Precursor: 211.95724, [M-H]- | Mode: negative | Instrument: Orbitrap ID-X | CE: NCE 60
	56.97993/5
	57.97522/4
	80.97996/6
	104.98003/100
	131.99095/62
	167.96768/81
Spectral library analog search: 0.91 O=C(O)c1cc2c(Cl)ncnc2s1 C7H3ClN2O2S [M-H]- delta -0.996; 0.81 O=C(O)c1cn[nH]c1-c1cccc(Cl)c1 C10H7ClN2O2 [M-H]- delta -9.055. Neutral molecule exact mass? 212.9651. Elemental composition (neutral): C8H4ClNO2S. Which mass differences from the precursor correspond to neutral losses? CO2 (carbon dioxide) to 167.96768. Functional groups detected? carboxylic acid, pyridine, thiophene, aryl chloride. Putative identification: 5-chlorothieno[2,3-b]pyridine-3-carboxylic acid. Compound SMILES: Clc1cnc2scc(C(=O)O)c2c1.
